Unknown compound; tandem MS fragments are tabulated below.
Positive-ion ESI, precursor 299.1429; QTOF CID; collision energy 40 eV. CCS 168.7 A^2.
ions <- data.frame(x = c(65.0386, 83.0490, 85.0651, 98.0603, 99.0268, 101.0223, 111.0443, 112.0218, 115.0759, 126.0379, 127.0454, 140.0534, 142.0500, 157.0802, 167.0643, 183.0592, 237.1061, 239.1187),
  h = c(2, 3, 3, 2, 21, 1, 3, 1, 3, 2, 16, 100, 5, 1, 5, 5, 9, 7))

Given [M+H]+, one obtains M = 299.1429 - 1.0073 = 298.1356 Da.
32 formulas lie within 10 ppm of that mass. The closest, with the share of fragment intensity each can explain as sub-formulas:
C14H22N2O3S +1.7 ppm, 96%
C9H23ClN6OS +4.6 ppm, 32%
C8H23N6O2PS +5.2 ppm, 91%
C12H19FN6S -6.6 ppm, 83%
C12H21F3N2OS +9.9 ppm, 82%
Scoring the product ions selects C14H22N2O3S (mass error +1.7 ppm, RDBE 5).
Key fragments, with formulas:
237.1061 C12H17N2OS+, loss of C2H6O2
183.0592 C8H11N2OS+, loss of C6H12O2
142.0500 C6H8NO3+, loss of C8H15NS
140.0534 C7H10NS+, loss of C7H13NO3
127.0454 C6H9NS+, loss of C8H14NO3
The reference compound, O1CCC(OC)(C(=O)NCCc2sc(C)nc2C)CC1, has the formula C14H22N2O3S.
